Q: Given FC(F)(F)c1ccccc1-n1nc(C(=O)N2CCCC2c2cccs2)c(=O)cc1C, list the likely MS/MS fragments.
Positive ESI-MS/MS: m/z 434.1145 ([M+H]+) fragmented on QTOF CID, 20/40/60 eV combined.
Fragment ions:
BEGIN PEAKS
	91.054  5
	97.011  20
	103.054  12
	109.011  2
	135.027  7
	137.043  46
	139.039  3
	156.069  2
	184.037  3
	205.057  7
	253.059  51
	281.054  20
	298.080  17
	350.112  4
	416.103  5
	434.115  100
END PEAKS
